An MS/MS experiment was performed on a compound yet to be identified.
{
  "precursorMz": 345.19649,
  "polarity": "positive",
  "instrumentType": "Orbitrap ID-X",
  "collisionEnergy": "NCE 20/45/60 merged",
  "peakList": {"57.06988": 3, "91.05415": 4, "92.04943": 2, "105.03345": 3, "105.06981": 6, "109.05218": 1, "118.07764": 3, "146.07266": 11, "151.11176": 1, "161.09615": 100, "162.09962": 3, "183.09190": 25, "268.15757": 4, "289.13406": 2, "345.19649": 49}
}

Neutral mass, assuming [M+H]+: 345.19649 - 1.0073 = 344.1892 Da.
Only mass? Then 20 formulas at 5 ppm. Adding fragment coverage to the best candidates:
C23H24N2O +1.0 ppm, 98%
C10H23F3N8O2 -1.1 ppm, 89%
C13H22F2N8O +2.2 ppm, 83%
C20H25FN2O2 -2.3 ppm, 97%
C15H28N4O3S +2.9 ppm, 82%
Formula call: C23H24N2O | +1.0 ppm | RDBE 13
Explaining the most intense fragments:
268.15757 C17H20N2O+, loss of C6H5
183.09190 C12H11N2+, loss of C11H14O
161.09615 C11H13O+, loss of C12H12N2
146.07266 C10H10O+, loss of C13H15N2
57.06988 C4H9+, loss of C19H16N2O; butyl cation
Structural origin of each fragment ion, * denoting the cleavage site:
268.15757 *Nc1ccc(NC(=O)c2ccc(C(C)(C)C)cc2)cc1
183.09190 *Nc1ccc(Nc2ccccc2)cc1
161.09615 *C(=O)c1ccc(C(C)(C)C)cc1
57.06988 *C(C)(C)C
The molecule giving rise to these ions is CC(C)(C)c1ccc(C(=O)Nc2ccc(Nc3ccccc3)cc2)cc1 (C23H24N2O).
